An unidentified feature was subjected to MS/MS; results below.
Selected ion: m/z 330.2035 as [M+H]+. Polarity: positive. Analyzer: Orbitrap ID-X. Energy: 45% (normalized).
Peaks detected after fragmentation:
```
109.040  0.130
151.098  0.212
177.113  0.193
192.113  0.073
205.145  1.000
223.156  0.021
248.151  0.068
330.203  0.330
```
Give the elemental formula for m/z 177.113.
C9H13N4+
Which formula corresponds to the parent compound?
C16H23N7O
Give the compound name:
N-{1-[6-(DIMETHYLAMINO)PYRIMIDIN-4-YL]PIPERIDIN-3-YL}-1-METHYL-1H-PYRAZOLE-5-CARBOXAMIDE
SMILES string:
Cn1nccc1C(=O)NC1CCCN(c2cc(N(C)C)ncn2)C1
